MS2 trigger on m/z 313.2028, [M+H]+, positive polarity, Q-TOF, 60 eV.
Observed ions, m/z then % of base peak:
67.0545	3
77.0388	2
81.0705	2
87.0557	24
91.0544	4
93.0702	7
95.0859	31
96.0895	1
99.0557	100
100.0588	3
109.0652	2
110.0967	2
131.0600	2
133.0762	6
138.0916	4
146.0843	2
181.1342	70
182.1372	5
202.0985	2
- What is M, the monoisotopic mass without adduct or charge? 312.1950
- m/z 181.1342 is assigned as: C10H17N2O+
- m/z 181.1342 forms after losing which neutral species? C8H8N2
- Candidate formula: C18H24N4O
- What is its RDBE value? 9
- Output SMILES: Cc1nc2ccccc2n1CCNC(=O)N1CCC2CCCC21
